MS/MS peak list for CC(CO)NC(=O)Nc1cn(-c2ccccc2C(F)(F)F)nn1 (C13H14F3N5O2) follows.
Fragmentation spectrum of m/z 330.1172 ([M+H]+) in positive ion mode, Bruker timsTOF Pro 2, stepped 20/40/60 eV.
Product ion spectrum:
**S, > 30 %** 127.036, 154.047, 181.058, 201.064, 229.070, 255.049
**M, 5–30 %** 134.041, 330.118
Ion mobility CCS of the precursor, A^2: 170.1
